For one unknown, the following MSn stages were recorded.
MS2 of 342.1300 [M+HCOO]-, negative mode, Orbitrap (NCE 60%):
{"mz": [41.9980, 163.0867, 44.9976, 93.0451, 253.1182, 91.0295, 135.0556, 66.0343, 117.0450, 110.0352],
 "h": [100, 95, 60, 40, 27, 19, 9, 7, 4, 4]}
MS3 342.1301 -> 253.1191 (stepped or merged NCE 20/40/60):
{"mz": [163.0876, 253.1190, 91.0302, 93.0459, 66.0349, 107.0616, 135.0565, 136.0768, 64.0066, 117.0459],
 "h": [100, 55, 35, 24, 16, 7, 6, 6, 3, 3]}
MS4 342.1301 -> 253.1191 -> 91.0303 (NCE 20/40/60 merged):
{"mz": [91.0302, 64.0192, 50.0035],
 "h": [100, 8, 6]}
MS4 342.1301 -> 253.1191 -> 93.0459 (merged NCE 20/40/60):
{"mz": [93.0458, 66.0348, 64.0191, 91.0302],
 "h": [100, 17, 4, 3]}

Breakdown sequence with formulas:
C14H20N3O7- -(C2H3NO3)-> C12H17N2O4- -(C7H14O4)-> C5H3N2-
C14H20N3O7- -(C2H3NO3)-> C12H17N2O4- -(C7H12O4)-> C5H5N2-
{"formula": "C13H19N3O5", "smiles": "CC(C)C(=O)Nc1ccn(C2CC(O)C(CO)O2)c(=O)n1"}
